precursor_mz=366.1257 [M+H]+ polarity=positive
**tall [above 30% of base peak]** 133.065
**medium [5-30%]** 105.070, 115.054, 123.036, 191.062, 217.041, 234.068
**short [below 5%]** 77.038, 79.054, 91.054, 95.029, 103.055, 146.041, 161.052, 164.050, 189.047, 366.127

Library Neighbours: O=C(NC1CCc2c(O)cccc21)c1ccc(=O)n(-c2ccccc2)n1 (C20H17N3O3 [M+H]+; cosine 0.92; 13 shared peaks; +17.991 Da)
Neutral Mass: 365.1176
Formula: C20H16FN3O3
Precursor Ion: C20H17FN3O3+
Diagnostic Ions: 91.054 = benzyl/tropylium
Rdbe: 14
Smiles: O=C(NC1c2ccccc2CC1O)c1ccc(=O)n(-c2ccc(F)cc2)n1
Instrument: Bruker timsTOF Pro 2
Collision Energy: 40 eV
Ccs: 190.5
